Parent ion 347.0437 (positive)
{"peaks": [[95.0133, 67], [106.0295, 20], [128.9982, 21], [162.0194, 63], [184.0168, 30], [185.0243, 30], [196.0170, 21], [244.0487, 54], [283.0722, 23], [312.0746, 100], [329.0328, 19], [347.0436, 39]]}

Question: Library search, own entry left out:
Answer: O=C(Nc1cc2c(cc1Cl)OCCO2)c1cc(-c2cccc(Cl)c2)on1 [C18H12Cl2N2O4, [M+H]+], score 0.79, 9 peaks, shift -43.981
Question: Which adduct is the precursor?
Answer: [M+H]+
Question: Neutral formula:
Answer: C16H11ClN2O5
Question: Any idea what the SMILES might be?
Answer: O=C(Nc1cc2c(cc1Cl)OCCO2)c1cc(-c2ccco2)on1
Question: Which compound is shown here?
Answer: N-(7-chloro-2,3-dihydro-1,4-benzodioxin-6-yl)-5-(furan-2-yl)-1,2-oxazole-3-carboxamide
Question: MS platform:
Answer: Bruker timsTOF Pro 2
Question: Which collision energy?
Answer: stepped 20/40/60 eV
Question: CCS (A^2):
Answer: 176.7
